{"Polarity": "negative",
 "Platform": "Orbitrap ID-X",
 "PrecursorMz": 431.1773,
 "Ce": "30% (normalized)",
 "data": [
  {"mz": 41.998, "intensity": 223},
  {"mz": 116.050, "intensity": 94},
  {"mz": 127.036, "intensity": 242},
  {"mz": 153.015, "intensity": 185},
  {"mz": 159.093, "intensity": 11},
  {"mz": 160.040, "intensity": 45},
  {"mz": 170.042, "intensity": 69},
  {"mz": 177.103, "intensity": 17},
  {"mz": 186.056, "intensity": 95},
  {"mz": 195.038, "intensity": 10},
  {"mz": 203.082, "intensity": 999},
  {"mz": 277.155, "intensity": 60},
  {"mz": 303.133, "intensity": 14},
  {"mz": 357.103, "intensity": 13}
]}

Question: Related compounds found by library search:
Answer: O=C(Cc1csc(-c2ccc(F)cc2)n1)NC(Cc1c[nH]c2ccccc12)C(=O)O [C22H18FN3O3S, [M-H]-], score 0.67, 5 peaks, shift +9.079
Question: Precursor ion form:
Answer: [M-H]-
Question: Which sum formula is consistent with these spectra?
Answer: C23H26F2N2O4
Question: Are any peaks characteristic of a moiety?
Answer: 41.998 = cyanate
Question: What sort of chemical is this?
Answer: Organic acids and derivatives > Carboxylic acids and derivatives > Amino acids, peptides, and analogues
Question: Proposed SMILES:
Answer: CC(NC(=O)Cc1cc(F)cc(F)c1)C(=O)NC(C(=O)OC(C)(C)C)c1ccccc1
Question: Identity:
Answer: dapt
